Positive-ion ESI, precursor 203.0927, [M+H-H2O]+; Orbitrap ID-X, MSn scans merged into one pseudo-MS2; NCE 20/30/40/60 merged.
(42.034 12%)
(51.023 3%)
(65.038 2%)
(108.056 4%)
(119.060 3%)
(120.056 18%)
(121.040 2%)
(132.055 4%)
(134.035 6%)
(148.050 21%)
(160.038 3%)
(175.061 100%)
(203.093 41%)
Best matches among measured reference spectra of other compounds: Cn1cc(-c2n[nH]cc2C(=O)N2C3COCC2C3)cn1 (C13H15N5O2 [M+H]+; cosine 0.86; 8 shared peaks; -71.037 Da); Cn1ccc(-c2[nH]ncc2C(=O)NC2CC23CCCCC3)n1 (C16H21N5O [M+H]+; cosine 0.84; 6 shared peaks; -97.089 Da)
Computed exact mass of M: 220.0960
Formulas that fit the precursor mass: C10H12N4O2 (-0.2 ppm), C10H20OS2 (+2.0 ppm), C5H13ClN8 (+3.7 ppm)
Composition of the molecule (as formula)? C10H12N4O2
Which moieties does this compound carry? carboxylic acid; pyrazole
Report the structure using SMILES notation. CCn1cc(C(=O)O)c(-c2cnn(C)c2)n1
